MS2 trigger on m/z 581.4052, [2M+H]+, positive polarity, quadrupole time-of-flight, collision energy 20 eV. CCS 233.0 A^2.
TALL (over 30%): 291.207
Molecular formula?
C17H26N2O2
Note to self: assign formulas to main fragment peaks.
291.207 C17H27N2O2+
